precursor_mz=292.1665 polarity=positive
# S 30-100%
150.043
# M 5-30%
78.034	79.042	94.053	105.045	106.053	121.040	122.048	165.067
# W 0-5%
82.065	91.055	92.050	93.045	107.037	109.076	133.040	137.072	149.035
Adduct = [M+H]+
Neutral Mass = 291.1583
Formula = C15H21N3O3
Groups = methoxy; urea; pyridine; pyrrolidine
Name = N-(2-methoxy-5-methylpyridin-3-yl)-2-oxa-7-azaspiro[4.4]nonane-7-carboxamide
Smiles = COc1ncc(C)cc1NC(=O)N1CCC2(CCOC2)C1
Instrument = Bruker timsTOF Pro 2
Collision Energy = 60 eV
Ccs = 176.4
